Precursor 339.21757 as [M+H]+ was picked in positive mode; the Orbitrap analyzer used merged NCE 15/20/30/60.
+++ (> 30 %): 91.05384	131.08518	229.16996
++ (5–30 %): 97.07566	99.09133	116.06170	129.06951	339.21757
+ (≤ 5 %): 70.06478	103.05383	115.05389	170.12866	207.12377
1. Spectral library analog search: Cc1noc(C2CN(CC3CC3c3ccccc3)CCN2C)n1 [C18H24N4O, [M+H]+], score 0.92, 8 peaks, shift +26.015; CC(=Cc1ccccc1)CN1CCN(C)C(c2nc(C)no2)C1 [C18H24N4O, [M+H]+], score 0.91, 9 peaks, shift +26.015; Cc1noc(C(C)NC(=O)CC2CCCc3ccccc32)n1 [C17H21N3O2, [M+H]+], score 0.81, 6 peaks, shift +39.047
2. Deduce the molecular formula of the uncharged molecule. C20H26N4O
3. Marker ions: 91.05384 = benzyl/tropylium
4. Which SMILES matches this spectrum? CC(=Cc1ccccc1)CN1CCN(C)C(c2nc(C3CC3)no2)C1
5. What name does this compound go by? 2-(3-cyclopropyl-1,2,4-oxadiazol-5-yl)-1-methyl-4-(2-methyl-3-phenylprop-2-en-1-yl)piperazine
